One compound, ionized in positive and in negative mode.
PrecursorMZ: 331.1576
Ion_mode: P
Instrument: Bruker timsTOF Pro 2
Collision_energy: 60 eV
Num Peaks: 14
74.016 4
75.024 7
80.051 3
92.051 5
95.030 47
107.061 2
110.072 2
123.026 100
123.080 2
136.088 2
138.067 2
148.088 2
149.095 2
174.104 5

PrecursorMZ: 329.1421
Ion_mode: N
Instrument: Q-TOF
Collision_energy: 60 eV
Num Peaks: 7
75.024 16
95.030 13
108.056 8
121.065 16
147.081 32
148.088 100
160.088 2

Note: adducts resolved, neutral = 330.1503 from 331.1576 as [M+H]+; 330.1494 from 329.1421 as [M-H]-.
{"formula": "C17H19FN4O2", "fragments": "from the [M+H]+ precursor, 123.026 C7H4FO+; 95.030 C6H4F+", "smiles": "O=C(NCC1CCC(c2nc(C3CC3)n[nH]2)O1)c1ccccc1F"}
